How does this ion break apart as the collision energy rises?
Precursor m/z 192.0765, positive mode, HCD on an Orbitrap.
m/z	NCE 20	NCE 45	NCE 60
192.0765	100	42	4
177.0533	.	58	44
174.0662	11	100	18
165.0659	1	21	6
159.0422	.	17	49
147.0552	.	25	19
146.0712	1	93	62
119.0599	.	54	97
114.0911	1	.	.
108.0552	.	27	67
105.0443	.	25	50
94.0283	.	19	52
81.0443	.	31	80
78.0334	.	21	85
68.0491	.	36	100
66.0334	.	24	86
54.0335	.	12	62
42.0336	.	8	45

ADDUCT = [M+H]+
FRAGMENTS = 177.0533 C8H7N3O2+; 174.0662 C9H8N3O+; 159.0422 C8H5N3O+; 146.0712 C8H8N3+
FORMULA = C9H9N3O2
SMILES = Cc1cc2ncc(C(=O)O)c(C)n2n1
